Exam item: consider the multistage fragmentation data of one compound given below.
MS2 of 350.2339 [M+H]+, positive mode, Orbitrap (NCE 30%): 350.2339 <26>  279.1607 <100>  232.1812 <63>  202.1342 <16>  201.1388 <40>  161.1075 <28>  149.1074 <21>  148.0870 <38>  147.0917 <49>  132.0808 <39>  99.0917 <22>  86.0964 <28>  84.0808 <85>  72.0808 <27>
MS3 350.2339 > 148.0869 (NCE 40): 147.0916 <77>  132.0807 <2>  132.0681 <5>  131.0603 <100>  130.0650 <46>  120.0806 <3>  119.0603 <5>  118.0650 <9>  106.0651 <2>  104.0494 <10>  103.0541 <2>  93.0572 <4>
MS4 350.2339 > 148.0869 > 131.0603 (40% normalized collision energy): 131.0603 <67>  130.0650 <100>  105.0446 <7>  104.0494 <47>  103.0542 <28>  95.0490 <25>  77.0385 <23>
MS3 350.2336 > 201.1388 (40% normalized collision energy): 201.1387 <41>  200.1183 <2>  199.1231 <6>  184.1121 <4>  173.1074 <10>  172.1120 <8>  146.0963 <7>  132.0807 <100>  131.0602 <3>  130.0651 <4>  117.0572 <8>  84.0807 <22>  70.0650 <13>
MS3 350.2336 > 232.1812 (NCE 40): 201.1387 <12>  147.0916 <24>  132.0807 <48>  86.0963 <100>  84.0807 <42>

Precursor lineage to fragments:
C21H28N5+ -(C13H18N2)-> C8H10N3+ -(H3N)-> C8H7N2+
C21H28N5+ -(C8H11N3)-> C13H17N2+
C21H28N5+ -(C7H6N2)-> C14H22N3+
State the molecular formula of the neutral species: C21H27N5. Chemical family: Quinolines and derivatives / Aminoquinolines and derivatives. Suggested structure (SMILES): NCCCCN(Cc1nc2ccccc2[nH]1)C1CCCc2cccnc21.
